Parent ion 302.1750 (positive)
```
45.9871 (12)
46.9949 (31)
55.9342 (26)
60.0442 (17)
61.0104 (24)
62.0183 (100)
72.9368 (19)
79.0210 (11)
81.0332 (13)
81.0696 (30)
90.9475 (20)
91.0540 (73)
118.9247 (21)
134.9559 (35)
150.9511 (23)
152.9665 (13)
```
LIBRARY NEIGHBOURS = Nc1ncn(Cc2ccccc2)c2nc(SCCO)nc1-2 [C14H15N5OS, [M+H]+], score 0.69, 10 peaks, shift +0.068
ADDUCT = [M+H-2H2O]+
CANDIDATE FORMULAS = C18H27NO5 (-0.2 ppm), C19H31NS2 (-2.8 ppm), C12H28N5O4P (+2.9 ppm), C11H24FN7O4 (+4.4 ppm); 12 CHNOPSFCl formulas within 5 ppm
FORMULA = C18H27NO5
FRAGMENTS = 91.0540 C7H7+; 81.0696 C6H9+; 60.0442 C2H6NO+
SMILES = C(C(CO)NC(=O)CC(O)CC(=O)Cc1ccccc1)C(C)(C)O
INSTRUMENT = Orbitrap ID-X
COLLISION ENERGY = 60% (normalized)
